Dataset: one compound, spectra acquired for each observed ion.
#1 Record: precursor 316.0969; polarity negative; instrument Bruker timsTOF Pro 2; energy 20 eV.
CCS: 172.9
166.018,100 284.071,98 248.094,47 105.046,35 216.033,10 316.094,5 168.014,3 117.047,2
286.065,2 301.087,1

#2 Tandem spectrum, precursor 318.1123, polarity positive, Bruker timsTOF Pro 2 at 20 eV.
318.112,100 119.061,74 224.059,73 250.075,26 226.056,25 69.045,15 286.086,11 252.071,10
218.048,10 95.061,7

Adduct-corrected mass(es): 317.1042 from 316.0969 as [M-H]-, 317.1050 from 318.1123 as [M+H]+.
What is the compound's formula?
C15H16ClN5O
Give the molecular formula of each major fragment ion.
from the [M-H]- precursor, 284.071 C14H11ClN5-, 248.094 C14H10N5-, 216.033 C11H7ClN3-, 166.018 C7H5ClN3-, 105.046 C6H5N2-
Translate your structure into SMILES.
COC1CC(c2ncc[nH]2)N(c2ncc(Cl)c(C)c2C#N)C1
